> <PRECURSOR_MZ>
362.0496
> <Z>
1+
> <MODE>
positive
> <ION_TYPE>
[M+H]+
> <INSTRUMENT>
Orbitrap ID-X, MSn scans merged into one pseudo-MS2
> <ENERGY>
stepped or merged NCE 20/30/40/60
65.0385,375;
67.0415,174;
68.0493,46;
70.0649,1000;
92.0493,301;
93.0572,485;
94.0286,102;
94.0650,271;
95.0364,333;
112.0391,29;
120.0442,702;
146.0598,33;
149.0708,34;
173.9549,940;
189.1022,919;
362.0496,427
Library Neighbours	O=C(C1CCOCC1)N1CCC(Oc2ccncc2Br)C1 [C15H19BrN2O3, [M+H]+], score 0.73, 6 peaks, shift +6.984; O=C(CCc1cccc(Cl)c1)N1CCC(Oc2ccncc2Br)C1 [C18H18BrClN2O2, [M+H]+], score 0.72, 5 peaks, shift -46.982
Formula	C16H16BrN3O2
Precursor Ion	C16H17BrN3O2+
Fragments	189.1022 C11H13N2O+, 173.9549 C5H5BrNO+, 120.0442 C7H6NO+, 93.0572 C6H7N+, 70.0649 C4H8N+
Diagnostic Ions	70.0649 = pyrrolinium (proline/pyrrolidine immonium)
Groups	amide; pyridine; pyrrolidine; aryl bromide
Smiles	O=C(Cc1cccnc1)N1CCC(Oc2ccncc2Br)C1
